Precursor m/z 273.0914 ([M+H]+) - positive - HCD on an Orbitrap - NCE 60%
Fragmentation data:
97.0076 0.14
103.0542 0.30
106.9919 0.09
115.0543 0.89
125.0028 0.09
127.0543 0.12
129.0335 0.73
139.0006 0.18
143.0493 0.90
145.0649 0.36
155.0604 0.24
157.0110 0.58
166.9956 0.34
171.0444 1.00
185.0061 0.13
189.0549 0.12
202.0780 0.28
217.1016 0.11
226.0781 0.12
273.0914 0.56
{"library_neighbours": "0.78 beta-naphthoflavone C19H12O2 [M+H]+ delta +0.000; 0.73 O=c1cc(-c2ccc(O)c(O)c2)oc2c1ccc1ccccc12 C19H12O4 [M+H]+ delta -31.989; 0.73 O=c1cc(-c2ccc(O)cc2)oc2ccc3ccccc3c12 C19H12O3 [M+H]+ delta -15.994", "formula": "C19H12O2", "fragments": "226.0781 C18H10+", "class": "Flavones", "groups": "benzene ring", "name": "alpha-Naphthoflavone", "smiles": "O=c1cc(-c2ccccc2)oc2c1ccc1ccccc12"}
